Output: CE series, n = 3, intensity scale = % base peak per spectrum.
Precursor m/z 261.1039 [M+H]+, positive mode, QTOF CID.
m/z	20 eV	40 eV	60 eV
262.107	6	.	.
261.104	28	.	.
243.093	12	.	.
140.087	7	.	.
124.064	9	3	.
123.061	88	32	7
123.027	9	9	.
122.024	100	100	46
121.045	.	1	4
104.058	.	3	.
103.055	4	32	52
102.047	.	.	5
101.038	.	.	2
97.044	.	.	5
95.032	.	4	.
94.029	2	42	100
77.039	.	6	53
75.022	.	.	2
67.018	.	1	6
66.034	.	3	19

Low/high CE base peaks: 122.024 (C6H4NO2+) / 94.029 (C5H4NO+).
- Empirical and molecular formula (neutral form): C14H13FN2O2
- Suggested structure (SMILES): O=C(NCCc1ccc(F)cc1)c1cccnc1O
- Common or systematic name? N-[2-(4-fluorophenyl)ethyl]-2-hydroxypyridine-3-carboxamide
